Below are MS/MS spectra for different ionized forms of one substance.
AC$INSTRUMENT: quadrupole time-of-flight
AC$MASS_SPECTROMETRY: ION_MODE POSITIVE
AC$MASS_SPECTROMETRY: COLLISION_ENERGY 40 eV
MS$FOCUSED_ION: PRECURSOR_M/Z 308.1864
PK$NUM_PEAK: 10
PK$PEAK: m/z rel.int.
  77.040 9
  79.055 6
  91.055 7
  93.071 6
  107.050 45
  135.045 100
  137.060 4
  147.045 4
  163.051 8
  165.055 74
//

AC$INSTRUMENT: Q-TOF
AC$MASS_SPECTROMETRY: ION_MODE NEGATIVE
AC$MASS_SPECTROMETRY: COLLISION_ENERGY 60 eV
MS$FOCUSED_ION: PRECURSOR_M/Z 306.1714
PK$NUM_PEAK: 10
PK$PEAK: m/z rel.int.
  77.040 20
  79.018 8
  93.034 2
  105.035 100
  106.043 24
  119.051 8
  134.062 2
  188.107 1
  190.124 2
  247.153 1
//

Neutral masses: 307.1791 from 308.1864 as [M+H]+; 307.1787 from 306.1714 as [M-H]-.
1. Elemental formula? C17H25NO4
2. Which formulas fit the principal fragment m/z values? from the [M-H]- precursor, 119.051 C8H7O-, 106.043 C7H6O-, 105.035 C7H5O-, 79.018 C5H3O-, 77.040 C6H5-
3. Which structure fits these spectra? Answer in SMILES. C1(C(C)C)CN(Cc2cc(C(=O)O)ccc2OC)CCCO1
4. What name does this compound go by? 4-methoxy-3-{[2-(propan-2-yl)-1,4-oxazepan-4-yl]methyl}benzoic acid
